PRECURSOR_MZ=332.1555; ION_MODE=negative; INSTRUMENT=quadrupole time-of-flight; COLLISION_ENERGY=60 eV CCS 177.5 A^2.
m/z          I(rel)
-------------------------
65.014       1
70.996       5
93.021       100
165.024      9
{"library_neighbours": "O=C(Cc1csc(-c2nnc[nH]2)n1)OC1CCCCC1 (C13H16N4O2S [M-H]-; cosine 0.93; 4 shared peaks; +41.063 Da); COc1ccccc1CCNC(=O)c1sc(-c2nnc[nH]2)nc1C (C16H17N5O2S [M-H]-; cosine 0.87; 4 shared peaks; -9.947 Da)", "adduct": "[M-H]-", "formula": "C16H23N5OS", "precursor_ion": "C16H22N5OS-", "fragments": "165.024 C6H5N4S-", "smiles": "C1(CNC(=O)Cc2csc(-c3nnc[nH]3)n2)CCC(CC)CC1"}
